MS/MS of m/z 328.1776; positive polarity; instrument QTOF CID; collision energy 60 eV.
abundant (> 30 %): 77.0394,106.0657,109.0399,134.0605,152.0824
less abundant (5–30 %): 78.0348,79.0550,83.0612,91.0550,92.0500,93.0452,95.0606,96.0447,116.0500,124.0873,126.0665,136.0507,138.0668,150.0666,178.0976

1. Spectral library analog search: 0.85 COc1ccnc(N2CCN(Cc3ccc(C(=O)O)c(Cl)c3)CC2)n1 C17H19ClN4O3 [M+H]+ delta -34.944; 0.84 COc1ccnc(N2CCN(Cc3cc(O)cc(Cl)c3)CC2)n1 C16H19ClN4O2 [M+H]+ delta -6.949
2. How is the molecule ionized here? [M+H]+
3. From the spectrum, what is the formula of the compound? C17H21N5O2
4. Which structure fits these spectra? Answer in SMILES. COc1ccnc(N2CCN(Cc3cccc(C(N)=O)c3)CC2)n1
